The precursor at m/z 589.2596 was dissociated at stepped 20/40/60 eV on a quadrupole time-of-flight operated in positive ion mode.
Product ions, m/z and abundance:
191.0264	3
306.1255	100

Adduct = [2M+Na]+
Formula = C13H21N3O2S
